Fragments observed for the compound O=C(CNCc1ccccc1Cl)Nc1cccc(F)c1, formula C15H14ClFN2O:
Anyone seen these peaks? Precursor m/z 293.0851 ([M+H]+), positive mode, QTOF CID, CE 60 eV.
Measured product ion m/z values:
strong (>30%): 89.0391 [C7H5+] 125.0161
medium (5-30%): 90.0467 [C7H6+] 99.0002
Collision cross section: 170.4
